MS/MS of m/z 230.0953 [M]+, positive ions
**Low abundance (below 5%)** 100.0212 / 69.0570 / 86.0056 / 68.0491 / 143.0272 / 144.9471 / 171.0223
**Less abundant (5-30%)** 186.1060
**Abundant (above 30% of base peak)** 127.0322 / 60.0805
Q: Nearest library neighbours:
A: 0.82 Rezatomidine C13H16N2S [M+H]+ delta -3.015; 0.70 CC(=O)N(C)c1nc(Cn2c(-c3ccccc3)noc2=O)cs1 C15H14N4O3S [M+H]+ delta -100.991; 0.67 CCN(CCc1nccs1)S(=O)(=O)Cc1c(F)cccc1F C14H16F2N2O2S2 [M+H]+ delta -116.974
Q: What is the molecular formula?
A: C9H16N3O2S+
Q: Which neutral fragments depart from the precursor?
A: CO2 (carbon dioxide) to 186.1060
Q: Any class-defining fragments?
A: 60.0805 = protonated trimethylamine
Q: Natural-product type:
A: Alkaloids; Histidine alkaloids
Q: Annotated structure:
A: [nH]1c(CC(C(=O)O)[N+](C)(C)C)c[nH]c1=S
Q: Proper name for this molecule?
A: trimethyl-[(2S)-1-oxidanyl-1-oxidanylidene-3-(2-sulfanylidene-1,3-dihydroimidazol-4-yl)propan-2-yl]azanium
Q: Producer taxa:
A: Caenorhabditis elegans
Q: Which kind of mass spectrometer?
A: Orbitrap ID-X
Q: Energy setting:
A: 30% (normalized)
